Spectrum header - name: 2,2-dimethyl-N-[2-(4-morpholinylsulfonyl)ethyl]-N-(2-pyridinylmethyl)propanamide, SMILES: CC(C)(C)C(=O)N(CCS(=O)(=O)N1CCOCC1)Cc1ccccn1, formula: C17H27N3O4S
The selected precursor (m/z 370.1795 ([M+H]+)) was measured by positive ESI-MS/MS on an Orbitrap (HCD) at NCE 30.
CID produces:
Product m/z	RA
57.0698	70
197.0379	2
199.0535	26
217.1335	2
219.1492	7
283.1110	100
286.1220	10
370.1792	3
